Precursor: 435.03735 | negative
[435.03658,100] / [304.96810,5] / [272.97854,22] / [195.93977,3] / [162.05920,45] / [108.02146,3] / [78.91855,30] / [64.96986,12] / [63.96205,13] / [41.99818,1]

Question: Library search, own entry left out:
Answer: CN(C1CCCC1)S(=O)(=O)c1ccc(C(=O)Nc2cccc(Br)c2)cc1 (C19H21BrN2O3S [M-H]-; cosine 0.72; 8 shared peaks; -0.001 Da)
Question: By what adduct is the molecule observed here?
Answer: [M-H]-
Question: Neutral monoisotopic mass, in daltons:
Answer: 436.0456
Question: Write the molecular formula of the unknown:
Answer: C19H21BrN2O3S
Question: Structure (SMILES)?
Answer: O=C(Nc1cccc(Br)c1)c1cccc(S(=O)(=O)N2CCCCCC2)c1
Question: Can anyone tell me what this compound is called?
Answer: AK-7
Question: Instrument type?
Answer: Orbitrap ID-X
Question: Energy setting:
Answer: NCE 20/45/60 merged
